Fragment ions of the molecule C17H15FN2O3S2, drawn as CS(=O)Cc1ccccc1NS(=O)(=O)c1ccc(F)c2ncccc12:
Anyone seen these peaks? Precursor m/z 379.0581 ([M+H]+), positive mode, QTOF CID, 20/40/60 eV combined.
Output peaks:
strong (>30%): 251.099
medium (5-30%): 231.092 315.061 250.091 249.083 147.049 236.078 230.085
weak (<5%): 235.079 229.077
CCS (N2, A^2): 180.2
